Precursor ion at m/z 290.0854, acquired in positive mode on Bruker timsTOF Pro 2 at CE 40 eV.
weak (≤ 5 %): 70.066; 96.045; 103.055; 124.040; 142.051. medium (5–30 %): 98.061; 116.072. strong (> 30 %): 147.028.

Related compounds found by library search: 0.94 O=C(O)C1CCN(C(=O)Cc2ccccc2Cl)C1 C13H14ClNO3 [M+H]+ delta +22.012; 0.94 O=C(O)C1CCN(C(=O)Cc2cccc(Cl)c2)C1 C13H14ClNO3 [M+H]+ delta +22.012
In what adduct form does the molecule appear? [M+H]+
Formula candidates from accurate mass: C15H15NO3S (+3.0 ppm), C9H17F2NO5S (-4.9 ppm), C7H11F4N5O3 (-5.8 ppm), C12H13F2NO5 (+6.7 ppm), C8H16FNO9 (-9.6 ppm); 37 CHNOPSFCl formulas within 10 ppm
Formula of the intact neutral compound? C15H15NO3S
Exercise: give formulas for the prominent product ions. 147.028 C9H7S+, 116.072 C5H10NO2+, 98.061 C5H8NO+
Peaks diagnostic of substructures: 70.066 = pyrrolinium (proline/pyrrolidine immonium)
Putative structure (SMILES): C(=O)(O)C1CCN(C(=O)Cc2csc3ccccc23)C1
